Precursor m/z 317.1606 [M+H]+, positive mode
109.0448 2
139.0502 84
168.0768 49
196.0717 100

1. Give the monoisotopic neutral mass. 316.1535
2. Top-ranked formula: C16H20N4O3
3. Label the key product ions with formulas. 196.0717 C8H10N3O3+, 168.0768 C7H10N3O2+, 139.0502 C6H7N2O2+
4. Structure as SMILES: COc1nn(C)cc1C(=O)NCC(=O)Nc1cccc(C)c1C
5. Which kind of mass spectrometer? Orbitrap ID-X
6. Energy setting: 20% (normalized)
